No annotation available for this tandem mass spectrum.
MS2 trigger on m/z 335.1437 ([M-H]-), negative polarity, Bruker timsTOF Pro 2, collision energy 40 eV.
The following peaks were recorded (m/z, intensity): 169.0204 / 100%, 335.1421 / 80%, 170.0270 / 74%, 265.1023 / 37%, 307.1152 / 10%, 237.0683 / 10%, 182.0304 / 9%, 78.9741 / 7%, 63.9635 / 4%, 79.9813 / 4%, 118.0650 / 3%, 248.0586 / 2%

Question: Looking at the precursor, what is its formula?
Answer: C17H23N2O3S-
Question: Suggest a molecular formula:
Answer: C17H24N2O3S
Question: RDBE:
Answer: 7
Question: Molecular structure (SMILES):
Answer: NS(=O)(=O)c1ccc(CCNC2C3CCOC3C23CCC3)cc1
